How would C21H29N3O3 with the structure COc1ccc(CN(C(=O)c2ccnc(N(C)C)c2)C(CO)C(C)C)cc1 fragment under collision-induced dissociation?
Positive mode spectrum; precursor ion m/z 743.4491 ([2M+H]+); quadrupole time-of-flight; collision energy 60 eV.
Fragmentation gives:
# mass/charge	abundance
121.0650	10.1
123.0944	2.9
151.0886	3.8
220.1480	2.4
250.1571	2.3
286.1536	5.0
372.2285	100.0
